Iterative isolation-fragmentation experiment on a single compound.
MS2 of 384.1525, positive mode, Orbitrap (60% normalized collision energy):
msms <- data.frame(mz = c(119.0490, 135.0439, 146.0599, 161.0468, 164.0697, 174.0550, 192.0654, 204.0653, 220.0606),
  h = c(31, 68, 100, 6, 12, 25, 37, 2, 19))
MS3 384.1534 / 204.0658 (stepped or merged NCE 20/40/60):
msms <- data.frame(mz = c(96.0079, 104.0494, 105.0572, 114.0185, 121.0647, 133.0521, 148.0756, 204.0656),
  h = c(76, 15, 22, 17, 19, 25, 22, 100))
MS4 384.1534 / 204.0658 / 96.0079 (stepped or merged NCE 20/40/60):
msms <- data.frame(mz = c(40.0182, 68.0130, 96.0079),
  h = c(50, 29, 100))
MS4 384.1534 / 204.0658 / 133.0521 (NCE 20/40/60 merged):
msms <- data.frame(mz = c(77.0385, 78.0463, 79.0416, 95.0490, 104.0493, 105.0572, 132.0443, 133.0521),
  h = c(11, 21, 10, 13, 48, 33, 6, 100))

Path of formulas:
C18H21F3N3O3+, minus C7H11F3N2 gives C11H10NO3+, minus C7H8O gives C4H2NO2+
C18H21F3N3O3+, minus C7H11F3N2 gives C11H10NO3+, minus C3H3O2 gives C8H7NO+
adduct	[M+H]+
formula	C18H20F3N3O3
smiles	COc1ccc(-c2ocnc2C(=O)NCC2CCN(CC(F)(F)F)C2)cc1
